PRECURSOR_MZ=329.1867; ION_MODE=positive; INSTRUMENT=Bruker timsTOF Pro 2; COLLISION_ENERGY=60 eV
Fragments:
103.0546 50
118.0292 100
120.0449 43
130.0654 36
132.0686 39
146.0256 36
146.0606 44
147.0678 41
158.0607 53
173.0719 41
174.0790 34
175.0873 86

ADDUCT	[M+H]+
FORMULA	C19H24N2O3
NAME	rac-(2R,3R)-N-[3-(5-methyl-1,3-oxazol-2-yl)phenyl]-2-(propan-2-yl)oxane-3-carboxamide
SMILES	O=C(Nc1cccc(-c2ncc(C)o2)c1)C1CCCOC1C(C)C
